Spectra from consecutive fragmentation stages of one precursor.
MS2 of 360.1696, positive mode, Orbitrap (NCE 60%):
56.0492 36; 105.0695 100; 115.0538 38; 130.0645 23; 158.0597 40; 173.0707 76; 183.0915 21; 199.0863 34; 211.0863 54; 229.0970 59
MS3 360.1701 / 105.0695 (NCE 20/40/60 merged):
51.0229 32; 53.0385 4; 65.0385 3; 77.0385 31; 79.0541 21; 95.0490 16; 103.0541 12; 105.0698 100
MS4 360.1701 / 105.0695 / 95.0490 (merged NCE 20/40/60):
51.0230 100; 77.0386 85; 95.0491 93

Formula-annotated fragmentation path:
C22H22N3O2+, minus C14H13N3O2 gives C8H9+
Which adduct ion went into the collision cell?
[M+H]+
Empirical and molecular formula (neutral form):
C22H21N3O2
Top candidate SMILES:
Cc1ccccc1CC(=O)N1CC(n2nc(-c3ccccc3)ccc2=O)C1
